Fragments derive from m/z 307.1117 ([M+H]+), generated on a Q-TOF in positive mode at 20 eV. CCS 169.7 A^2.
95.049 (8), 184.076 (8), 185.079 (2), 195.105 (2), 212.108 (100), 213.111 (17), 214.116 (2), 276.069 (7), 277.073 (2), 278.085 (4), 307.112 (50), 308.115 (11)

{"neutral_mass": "306.1038", "candidate_formulas": "C15H18N2O3S (+2.0 ppm), C8H21ClFN4O3P (+6.7 ppm), C17H16F2O3 (-7.6 ppm); 52 CHNOPSFCl formulas within 10 ppm", "formula": "C15H18N2O3S", "fragments": "212.108 C14H14NO+, 184.076 C12H10NO+, 95.049 C6H7O+", "smiles": "CNS(=O)(=O)c1ccc2c(c1)N(C(=O)C1=CCCC1)CC2"}
